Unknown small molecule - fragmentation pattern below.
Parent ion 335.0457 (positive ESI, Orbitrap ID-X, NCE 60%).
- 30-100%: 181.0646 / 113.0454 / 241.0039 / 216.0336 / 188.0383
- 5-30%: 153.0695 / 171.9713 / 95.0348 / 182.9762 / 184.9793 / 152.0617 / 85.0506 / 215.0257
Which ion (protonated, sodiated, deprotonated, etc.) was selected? [M+H]+. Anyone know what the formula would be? C15H12Cl2N4O. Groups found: aniline nitrogen, benzene ring, furan, aryl chloride. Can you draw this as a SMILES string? C1(c2ccc(Cl)c(Cl)c2)CC(c2ccco2)n2ncnc2N1.
